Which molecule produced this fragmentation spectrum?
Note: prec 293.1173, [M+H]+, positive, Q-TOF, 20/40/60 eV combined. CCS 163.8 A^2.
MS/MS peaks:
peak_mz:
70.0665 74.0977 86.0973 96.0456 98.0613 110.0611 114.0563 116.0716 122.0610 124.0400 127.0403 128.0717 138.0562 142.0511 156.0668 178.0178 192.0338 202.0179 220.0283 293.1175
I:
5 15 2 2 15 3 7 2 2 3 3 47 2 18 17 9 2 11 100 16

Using [M+H]+, the arithmetic 293.1173 - 1.0073 gives 292.1100 Da for M.
Neutral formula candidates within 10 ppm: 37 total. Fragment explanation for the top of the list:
C11H20N2O5S +2.5 ppm, 100%
C13H17N4O2P +3.8 ppm, 100%
C12H13FN6O2 +5.6 ppm, 96%
C13H17N4O2P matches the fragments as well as C11H20N2O5S; still, the formula is C11H20N2O5S (+2.5 ppm, RDBE 3).
Peak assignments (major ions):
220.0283 C7H10NO5S+, loss of diethylamine (C4H11N)
156.0668 C7H10NO3+, loss of C4H11NO2S
142.0511 C6H8NO3+, loss of C5H13NO2S
128.0717 C6H10NO2+, loss of C5H11NO3S
98.0613 C5H8NO+, loss of C6H13NO4S
Identity: 1-[2-(diethylsulfamoyl)acetyl]pyrrolidine-3-carboxylic acid, C11H20N2O5S, structure CCN(CC)S(=O)(=O)CC(=O)N1CCC(C(=O)O)C1.
